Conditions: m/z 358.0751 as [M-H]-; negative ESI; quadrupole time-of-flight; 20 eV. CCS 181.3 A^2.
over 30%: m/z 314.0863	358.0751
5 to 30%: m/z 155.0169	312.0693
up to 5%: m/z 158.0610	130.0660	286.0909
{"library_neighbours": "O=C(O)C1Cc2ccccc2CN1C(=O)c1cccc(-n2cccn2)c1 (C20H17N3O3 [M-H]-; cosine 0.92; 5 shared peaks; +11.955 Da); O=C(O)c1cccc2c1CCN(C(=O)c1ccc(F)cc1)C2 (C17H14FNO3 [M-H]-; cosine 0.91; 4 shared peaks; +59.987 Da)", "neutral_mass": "359.0827", "candidate_formulas": "C18H17NO5S (-1.0 ppm), C11H20ClF5NO2P (-4.6 ppm), C16H11F6N3 (-9.3 ppm); 111 CHNOPSFCl formulas within 10 ppm", "formula": "C18H17NO5S", "fragments": "314.0863 C17H16NO3S-, 312.0693 C17H14NO3S-, 155.0169 C7H7O2S-", "neutral_losses": "CO2 (carbon dioxide) to 314.0863; CH2O2 (formic acid (or H2O + CO)) to 312.0693", "smiles": "c1cccc2c1CC(C(=O)O)N(C(=O)c1cccc(S(C)(=O)=O)c1)C2", "name": "2-(3-methanesulfonylbenzoyl)-1,2,3,4-tetrahydroisoquinoline-3-carboxylic acid"}
